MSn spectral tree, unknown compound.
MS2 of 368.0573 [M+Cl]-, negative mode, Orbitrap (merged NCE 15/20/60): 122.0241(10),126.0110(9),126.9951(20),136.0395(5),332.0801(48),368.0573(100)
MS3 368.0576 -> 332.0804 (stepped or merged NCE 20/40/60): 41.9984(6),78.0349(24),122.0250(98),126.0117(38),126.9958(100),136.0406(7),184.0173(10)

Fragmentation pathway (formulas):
C16H16Cl2N3O3- -(ClH)-> C16H15ClN3O3-
{"formula": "C16H16ClN3O3", "smiles": "C(=O)(NCCNC(=O)COc1ccccc1Cl)c1cccnc1"}
